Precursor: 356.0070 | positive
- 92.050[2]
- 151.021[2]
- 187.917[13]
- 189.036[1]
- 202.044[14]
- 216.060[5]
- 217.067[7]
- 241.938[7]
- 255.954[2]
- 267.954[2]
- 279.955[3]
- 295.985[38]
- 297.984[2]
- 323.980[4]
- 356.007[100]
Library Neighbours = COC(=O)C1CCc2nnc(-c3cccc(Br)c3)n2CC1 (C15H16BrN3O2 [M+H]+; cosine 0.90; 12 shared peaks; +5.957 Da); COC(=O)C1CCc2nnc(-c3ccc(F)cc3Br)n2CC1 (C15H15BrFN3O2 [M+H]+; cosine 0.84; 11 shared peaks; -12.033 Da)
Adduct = [M+H]+
Formula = C13H14BrN3O2S
Fragments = 323.980 C12H11BrN3OS+, 295.985 C11H11BrN3S+, 241.938 C7H5BrN3S+, 216.060 C11H10N3S+, 202.044 C10H8N3S+
Smiles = n1nc(-c2ccc(Br)s2)n2c1CCC(C(=O)OC)CC2
Instrument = Bruker timsTOF Pro 2
Collision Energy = 20/40/60 eV combined
Ccs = 171.2
